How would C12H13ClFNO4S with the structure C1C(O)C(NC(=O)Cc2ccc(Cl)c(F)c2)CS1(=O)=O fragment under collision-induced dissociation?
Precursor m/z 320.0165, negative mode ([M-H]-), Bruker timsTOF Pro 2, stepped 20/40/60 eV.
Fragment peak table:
63.9611[10%][O2S-]  78.9856[25%][CH3O2S-]  143.0063[66%][C7H5ClF-]  212.0277[8%][C10H8ClFNO-]  240.0230[100%][C11H8ClFNO2-]
